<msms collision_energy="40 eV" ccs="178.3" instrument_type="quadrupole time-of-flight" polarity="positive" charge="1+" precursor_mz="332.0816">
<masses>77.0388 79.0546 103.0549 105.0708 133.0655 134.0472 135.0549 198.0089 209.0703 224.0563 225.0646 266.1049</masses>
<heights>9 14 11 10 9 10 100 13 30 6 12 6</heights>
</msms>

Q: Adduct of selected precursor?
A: [M+H]+
Q: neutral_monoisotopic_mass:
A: 331.0739
Q: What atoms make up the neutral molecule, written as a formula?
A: C14H13N5O3S
Q: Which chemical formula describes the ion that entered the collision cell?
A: C14H14N5O3S+
Q: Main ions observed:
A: 198.0089 C5H4N5O2S+; 134.0472 C5H4N5+; 105.0708 C8H9+; 103.0549 C8H7+; 79.0546 C6H7+
Q: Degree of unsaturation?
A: 11
Q: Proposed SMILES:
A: O=S(=O)(Nc1nc2ncccn2n1)c1ccc(OC2CC2)cc1
